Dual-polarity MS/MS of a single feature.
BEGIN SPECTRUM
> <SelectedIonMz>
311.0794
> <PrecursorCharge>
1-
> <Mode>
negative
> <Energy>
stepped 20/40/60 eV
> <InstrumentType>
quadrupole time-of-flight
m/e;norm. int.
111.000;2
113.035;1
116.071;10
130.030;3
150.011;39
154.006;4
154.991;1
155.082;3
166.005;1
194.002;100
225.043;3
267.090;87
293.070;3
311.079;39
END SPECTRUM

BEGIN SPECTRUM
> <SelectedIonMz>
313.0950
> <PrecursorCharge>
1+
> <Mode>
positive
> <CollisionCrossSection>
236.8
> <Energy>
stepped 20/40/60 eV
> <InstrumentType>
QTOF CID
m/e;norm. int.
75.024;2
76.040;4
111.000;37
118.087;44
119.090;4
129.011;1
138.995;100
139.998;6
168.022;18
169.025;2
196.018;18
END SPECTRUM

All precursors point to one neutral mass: 312.0867 from 311.0794 as [M-H]-, 312.0877 from 313.0950 as [M+H]+.
{"formula": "C14H17ClN2O4", "fragments": "from the [M-H]- precursor, 267.090 C13H16ClN2O2-; 194.002 C9H5ClNO2-; 154.006 C7H5ClNO-; 150.011 C8H5ClN-; 116.071 C5H10NO2-", "smiles": "CC(C)N(CC(=O)O)C(=O)CNC(=O)c1cccc(Cl)c1"}
